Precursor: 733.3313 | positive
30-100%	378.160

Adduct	[2M+Na]+
Formula	C17H23F2N3O3
Precursor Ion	C34H46F4N6NaO6+
Instrument	Bruker timsTOF Pro 2
Collision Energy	20/40/60 eV combined
Ccs	251.8
